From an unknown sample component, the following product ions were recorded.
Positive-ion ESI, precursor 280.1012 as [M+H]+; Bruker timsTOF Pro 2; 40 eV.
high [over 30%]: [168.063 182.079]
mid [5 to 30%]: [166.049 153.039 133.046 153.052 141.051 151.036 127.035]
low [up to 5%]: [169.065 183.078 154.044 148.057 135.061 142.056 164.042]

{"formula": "C12H11F2N5O", "smiles": "O=C(Cn1cnnn1)N1CCc2c(F)ccc(F)c2C1"}
